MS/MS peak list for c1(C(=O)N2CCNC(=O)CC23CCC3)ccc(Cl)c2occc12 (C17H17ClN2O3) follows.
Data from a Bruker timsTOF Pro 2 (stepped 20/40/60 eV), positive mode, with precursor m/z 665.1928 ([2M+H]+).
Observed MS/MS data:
strong (>30%): 137.1077 [C8H13N2+] 178.9902 [C9H4ClO2+] 333.1003 [C17H18ClN2O3+]
medium (5-30%): 95.0496 [C6H7O+] 96.0811 [C6H10N+] 221.0481 [C11H10ClN2O+] 222.0322 [C11H9ClNO2+]
